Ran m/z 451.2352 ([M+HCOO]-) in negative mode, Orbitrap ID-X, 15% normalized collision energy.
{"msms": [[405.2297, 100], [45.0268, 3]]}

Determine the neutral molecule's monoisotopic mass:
406.2369
From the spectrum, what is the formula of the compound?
C24H30N4O2
Parent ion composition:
C25H31N4O4-
Write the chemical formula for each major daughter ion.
405.2297 C24H29N4O2-
2D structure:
CCCCN(CCCNc1nc(C(=O)OCC)nc2ccccc12)c1ccccc1
